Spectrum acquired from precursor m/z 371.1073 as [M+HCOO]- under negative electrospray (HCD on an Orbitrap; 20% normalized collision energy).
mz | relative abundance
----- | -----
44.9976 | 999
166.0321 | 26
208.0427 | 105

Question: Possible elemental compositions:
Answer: C16H12F2N6 (-0.2 ppm), C18H18N2O2S (+0.6 ppm), C10H14N8O5 (+1.2 ppm), C16H20FO4P (+2.4 ppm), C15H22ClF3S (+2.5 ppm); 33 CHNOPSFCl formulas within 5 ppm
Question: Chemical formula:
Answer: C18H18N2O2S
Question: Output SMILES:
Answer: Cc1ccc(-c2nocc2CCC(=O)NCc2cccs2)cc1
Question: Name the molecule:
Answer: 3-[3-(4-METHYLPHENYL)-1,2-OXAZOL-4-YL]-N-[(THIOPHEN-2-YL)METHYL]PROPANAMIDE
